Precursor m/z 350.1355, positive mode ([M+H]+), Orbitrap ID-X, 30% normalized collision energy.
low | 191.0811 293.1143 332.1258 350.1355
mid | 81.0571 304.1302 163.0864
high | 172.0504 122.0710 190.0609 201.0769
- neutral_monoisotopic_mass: 349.1287
- Proposed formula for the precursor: C17H16N7O2+
- Can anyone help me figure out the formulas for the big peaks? 304.1302 C16H14N7+; 201.0769 C10H9N4O+; 190.0609 C9H8N3O2+; 172.0504 C9H6N3O+; 122.0710 C6H8N3+; 81.0571 C5H7N+
- Give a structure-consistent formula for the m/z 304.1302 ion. C16H14N7+
- Loss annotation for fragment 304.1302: CH2O2
- Which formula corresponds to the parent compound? C17H15N7O2
- In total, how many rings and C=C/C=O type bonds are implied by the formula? 14
- Predicted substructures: amide; benzene ring
- Any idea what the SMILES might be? c1(-c2noc(CNC(=O)c3cnn(-c4ccccc4)n3)n2)cccn1C
